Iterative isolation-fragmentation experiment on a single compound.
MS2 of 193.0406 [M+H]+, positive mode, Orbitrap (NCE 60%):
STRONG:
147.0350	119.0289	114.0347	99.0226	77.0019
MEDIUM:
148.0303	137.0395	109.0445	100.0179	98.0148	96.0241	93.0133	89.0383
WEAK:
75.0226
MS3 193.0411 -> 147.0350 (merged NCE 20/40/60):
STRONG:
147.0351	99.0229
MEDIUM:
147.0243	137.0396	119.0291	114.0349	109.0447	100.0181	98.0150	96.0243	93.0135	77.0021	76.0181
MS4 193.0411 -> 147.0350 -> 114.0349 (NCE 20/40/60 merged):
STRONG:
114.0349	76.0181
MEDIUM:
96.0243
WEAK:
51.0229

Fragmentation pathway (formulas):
C9H6FN2O2+ -(CH2O2)-> C8H4FN2+
Write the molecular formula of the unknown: C9H5FN2O2
Can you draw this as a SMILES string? O=C(O)c1cc2ccc(F)cc2nn1
